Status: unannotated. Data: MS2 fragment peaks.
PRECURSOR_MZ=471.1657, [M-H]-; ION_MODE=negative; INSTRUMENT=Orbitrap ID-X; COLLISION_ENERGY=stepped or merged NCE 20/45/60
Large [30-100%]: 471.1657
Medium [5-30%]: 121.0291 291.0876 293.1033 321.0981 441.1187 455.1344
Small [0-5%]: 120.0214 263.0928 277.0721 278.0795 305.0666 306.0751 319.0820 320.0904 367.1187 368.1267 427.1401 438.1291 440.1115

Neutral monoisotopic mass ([M-H]-): 471.1657 + 1.0073 = 472.1730 Da
Considering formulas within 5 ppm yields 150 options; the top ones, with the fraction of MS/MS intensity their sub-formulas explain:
C15H26F2N6O9 +0.1 ppm, 72%
C19H21FN10O4 -0.3 ppm, 75%
C13H29ClN10O5S -0.4 ppm, 71%
C26H24N4O5 -3.6 ppm, 98%
Fragment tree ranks C26H24N4O5 first (-3.6 ppm, RDBE 17).
Product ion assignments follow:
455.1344 C25H19N4O5-, loss of CH4
441.1187 C24H17N4O5-, loss of C2H6
321.0981 C17H13N4O3-, loss of C9H10O2
293.1033 C16H13N4O2-, loss of C10H10O3
291.0876 C16H11N4O2-, loss of C10H12O3
121.0291 C7H5O2-, loss of C19H18N4O3
Superclass/class: Anilides
Here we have Lotamilast, C26H24N4O5, whose SMILES is CNc1nc(-c2cccc(NC(=O)c3ccc(C(=O)OC)cc3)c2)c2cc(OC)c(OC)cc2n1.
